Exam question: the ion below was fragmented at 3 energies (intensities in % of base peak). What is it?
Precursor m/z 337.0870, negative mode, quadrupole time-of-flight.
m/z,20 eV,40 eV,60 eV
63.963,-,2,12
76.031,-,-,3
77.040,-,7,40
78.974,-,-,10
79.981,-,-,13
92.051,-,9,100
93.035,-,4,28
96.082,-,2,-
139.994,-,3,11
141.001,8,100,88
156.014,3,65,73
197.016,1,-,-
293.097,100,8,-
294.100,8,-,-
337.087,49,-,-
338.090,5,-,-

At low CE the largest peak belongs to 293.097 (C14H17N2O3S-); by high CE, 92.051 (C6H6N-) is largest.
adduct: [M-H]-
fragments: 293.097 C14H17N2O3S-, 156.014 C6H6NO2S-, 141.001 C6H5O2S-, 139.994 C6H4O2S-, 93.035 C6H5O-, 92.051 C6H6N-, 79.981 H2NO2S-, 78.974 HNO2S-
formula: C15H18N2O5S
smiles: C1C(C)=CCCN1C(=O)CNS(=O)(=O)c1ccc(C(=O)O)cc1
